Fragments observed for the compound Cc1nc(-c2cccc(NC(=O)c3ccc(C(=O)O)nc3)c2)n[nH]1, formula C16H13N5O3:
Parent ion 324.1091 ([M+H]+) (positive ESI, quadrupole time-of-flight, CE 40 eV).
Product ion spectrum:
[280.120,39] | [278.104,14] | [263.093,2] | [262.109,11] | [250.108,4] | [225.103,4] | [224.083,8] | [220.050,3] | [201.078,69] | [197.071,6] | [192.056,3] | [176.082,9] | [174.090,7] | [173.083,4] | [160.051,3] | [158.072,18] | [147.080,3] | [106.029,100] | [80.050,17] | [78.034,41]
